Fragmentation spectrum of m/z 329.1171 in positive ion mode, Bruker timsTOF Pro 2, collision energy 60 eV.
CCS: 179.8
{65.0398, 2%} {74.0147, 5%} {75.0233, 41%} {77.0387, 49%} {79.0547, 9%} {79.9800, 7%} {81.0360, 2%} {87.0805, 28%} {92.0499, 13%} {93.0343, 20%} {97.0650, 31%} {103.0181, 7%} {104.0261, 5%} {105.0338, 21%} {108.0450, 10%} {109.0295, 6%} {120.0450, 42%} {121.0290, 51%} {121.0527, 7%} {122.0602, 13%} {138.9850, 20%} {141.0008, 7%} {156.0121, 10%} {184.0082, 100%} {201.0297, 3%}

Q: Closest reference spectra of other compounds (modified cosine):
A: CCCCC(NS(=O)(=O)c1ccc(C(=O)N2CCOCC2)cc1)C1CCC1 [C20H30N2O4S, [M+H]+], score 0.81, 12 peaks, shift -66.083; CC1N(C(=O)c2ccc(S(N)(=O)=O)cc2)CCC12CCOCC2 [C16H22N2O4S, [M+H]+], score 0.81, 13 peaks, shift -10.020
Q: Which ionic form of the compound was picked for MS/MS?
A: [M+H]+
Q: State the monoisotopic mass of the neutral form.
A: 328.1093
Q: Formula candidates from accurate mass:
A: C14H20N2O5S (+1.6 ppm), C9H18ClF5N4O (+2.7 ppm), C15H21FN2OS2 (+5.8 ppm), C10H22ClN4O4P (+9.5 ppm); 67 CHNOPSFCl formulas within 10 ppm
Q: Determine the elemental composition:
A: C14H20N2O5S
Q: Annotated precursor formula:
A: C14H21N2O5S+
Q: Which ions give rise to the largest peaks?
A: 184.0082 C7H6NO3S+, 121.0290 C7H5O2+, 120.0450 C7H6NO+, 105.0338 C7H5O+, 97.0650 C6H9O+, 87.0805 C5H11O+, 77.0387 C6H5+, 75.0233 C6H3+
Q: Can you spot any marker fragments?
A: 105.0338 = benzoyl; 77.0387 = phenyl
Q: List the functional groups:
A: ester, amide, methoxy, sulfonamide, benzene ring
Q: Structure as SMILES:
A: CCC(C)(CC(=O)OC)NC(=O)c1ccc(S(N)(=O)=O)cc1
